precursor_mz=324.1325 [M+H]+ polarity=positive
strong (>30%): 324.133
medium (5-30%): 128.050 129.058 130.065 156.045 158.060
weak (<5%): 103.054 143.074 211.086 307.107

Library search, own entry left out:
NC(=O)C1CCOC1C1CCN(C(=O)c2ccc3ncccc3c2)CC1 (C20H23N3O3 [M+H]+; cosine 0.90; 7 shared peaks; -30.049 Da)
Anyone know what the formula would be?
C16H16F3N3O
Which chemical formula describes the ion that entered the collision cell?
C16H17F3N3O+
Report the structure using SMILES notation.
NC1CCC(C(F)(F)F)N(C(=O)c2ccc3ncccc3c2)C1
Title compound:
1-(quinoline-6-carbonyl)-6-(trifluoromethyl)piperidin-3-amine
Instrument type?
Bruker timsTOF Pro 2
Energy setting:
stepped 20/40/60 eV
CCS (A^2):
175.4
